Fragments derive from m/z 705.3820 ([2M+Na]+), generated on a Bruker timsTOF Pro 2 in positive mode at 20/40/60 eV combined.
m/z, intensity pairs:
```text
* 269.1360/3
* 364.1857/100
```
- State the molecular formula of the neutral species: C17H23N7O
- Best-matching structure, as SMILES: c1(C2CCN(C(=O)CCNc3ncccn3)CC2)nnc2n1CCC2
